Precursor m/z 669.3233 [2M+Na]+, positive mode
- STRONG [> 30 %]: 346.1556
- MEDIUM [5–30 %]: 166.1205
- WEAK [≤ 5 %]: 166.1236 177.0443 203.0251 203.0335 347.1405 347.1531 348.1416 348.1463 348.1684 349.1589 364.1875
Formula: C16H25N3O2S
Smiles: CC(C)C1OCCC1CNC(=O)NC(c1nccs1)C1CC1
Instrument: Bruker timsTOF Pro 2
Collision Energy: 60 eV
Ccs: 259.6
